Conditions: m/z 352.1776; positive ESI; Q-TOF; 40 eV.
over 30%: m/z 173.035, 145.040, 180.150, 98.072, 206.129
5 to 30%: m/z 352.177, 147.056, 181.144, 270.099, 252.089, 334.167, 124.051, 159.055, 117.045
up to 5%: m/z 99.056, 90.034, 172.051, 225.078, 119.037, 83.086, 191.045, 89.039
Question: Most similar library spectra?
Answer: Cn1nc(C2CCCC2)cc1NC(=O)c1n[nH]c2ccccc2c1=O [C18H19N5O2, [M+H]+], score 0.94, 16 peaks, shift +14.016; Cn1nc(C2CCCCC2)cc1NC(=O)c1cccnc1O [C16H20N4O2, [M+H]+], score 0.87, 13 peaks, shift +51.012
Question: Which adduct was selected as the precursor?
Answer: [M+H]+
Question: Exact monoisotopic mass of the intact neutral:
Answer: 351.1695
Question: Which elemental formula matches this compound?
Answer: C19H21N5O2
Question: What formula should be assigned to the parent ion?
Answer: C19H22N5O2+
Question: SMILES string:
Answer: c1(NC(=O)c2n[nH]c3ccccc3c2=O)cc(C2CCCCC2)nn1C
Question: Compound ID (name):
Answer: N-(3-cyclohexyl-1-methyl-1H-pyrazol-5-yl)-4-oxo-1,4-dihydrocinnoline-3-carboxamide
